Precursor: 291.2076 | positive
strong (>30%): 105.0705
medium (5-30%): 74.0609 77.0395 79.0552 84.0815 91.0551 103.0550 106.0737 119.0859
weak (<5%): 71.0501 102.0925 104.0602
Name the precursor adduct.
[M+H]+
How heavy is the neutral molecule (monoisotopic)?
290.1994
Formula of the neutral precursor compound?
C17H26N2O2
Determine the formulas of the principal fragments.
119.0859 C9H11+; 91.0551 C7H7+; 84.0815 C5H10N+; 79.0552 C6H7+; 77.0395 C6H5+; 74.0609 C3H8NO+
Which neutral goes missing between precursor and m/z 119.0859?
C8H16N2O2
Suggested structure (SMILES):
Cc1cccc(C(C)(C)CNC(=O)N(C)C2CCOC2)c1
Which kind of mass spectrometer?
Bruker timsTOF Pro 2
Which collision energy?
60 eV
Collision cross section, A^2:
171.5
